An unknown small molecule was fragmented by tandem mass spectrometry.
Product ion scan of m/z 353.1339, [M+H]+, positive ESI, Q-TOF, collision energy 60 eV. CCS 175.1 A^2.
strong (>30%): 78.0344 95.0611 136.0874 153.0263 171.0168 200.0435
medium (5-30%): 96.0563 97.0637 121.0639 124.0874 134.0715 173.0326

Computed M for [M+H]+: 353.1339 - 1.0073 = 352.1266
How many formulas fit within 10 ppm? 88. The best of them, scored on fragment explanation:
C16H20N2O7 -1.2 ppm, 100%
C12H16F4N6O2 -1.3 ppm, 100%
C15H15F3N6O +1.9 ppm, 100%
C13H20N8S2 +3.9 ppm, 100%
Fragment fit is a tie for C15H15F3N6O and C16H20N2O7. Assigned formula C15H15F3N6O (+1.9 ppm, RDBE 10).
So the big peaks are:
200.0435 C8H5F3N3+, loss of C7H11N3O
173.0326 C7H4F3N2+, loss of C8H12N4O
171.0168 C7H2F3N2+, loss of C8H14N4O
153.0263 C7H3F2N2+, loss of C8H13FN4O
136.0874 C7H10N3+, loss of C8H6F3N3O
134.0715 C7H8N3+, loss of C8H8F3N3O
124.0874 C6H10N3+, loss of C9H6F3N3O
Assign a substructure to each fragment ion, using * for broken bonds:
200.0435 *CNc1ccc(C(F)(F)F)c(C#N)n1
173.0326 *c1ccc(C(F)(F)F)c(C#N)n1
171.0168 *c1ccc(C(F)(F)F)c(C#N)n1
134.0715 *CNc1ccc(*)c(C#N)n1
It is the C15H15F3N6O compound drawn as Cc1nnc(C2OCCC2CNc2ccc(C(F)(F)F)c(C#N)n2)[nH]1.
